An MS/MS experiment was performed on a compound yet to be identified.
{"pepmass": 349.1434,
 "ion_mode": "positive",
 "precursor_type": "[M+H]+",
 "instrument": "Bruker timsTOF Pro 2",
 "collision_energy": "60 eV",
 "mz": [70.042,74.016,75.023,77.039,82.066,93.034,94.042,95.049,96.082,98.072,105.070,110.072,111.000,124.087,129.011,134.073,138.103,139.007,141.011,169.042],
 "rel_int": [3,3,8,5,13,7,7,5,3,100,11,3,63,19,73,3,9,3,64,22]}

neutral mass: 348.1353
fragments: 169.042 C9H10ClO+; 138.103 C7H12N3+; 129.011 C6H6ClO+; 124.087 C6H10N3+; 111.000 C6H4Cl+; 105.070 C8H9+; 98.072 C4H8N3+; 82.066 C5H8N+
diagnostic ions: 77.039 = phenyl
formula: C17H21ClN4O2
groups: amide, benzene ring, aryl chloride
smiles: C1C(n2nc(C)nc2C)CN1C(=O)C(C)(C)Oc1cccc(Cl)c1
